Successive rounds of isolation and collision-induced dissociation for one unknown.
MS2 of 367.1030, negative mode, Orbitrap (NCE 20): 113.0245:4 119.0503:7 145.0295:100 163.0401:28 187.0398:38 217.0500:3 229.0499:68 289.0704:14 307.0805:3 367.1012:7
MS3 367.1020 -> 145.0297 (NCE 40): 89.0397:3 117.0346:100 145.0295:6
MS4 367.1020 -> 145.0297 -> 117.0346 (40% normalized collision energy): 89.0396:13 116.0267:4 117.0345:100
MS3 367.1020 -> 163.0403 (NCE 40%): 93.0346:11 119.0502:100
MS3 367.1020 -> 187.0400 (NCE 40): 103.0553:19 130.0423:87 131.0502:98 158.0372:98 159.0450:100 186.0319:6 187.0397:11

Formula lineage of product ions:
C17H19O9- -(C8H14O7)-> C9H5O2- -(CO)-> C8H5O-
C17H19O9- -(C8H12O6)-> C9H7O3-
C17H19O9- -(C6H12O6)-> C11H7O3-
Precursor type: [M-H]-. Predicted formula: C17H20O9. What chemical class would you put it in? Phenylpropanoids and polyketides > Cinnamic acids and derivatives > Hydroxycinnamic acids and derivatives. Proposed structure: O1C(O)C(OC(=O)C=Cc2ccc(O)cc2)C(OC(C)=O)C(O)C1CO.
